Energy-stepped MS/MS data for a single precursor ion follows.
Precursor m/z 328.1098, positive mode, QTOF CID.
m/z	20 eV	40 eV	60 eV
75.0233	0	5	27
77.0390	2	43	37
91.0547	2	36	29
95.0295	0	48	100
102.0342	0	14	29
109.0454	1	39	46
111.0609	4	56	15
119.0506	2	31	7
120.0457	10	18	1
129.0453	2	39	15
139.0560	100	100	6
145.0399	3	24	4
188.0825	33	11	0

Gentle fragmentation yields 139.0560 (C8H8FO+) as the main ion, while stronger fragmentation makes 95.0295 (C6H4F+) the main ion.
What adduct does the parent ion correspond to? [M+H]+
Deduce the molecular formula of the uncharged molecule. C17H14FN3O3
Identify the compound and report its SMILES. CC(Oc1ccc(F)cc1)C(=O)Nc1nonc1-c1ccccc1
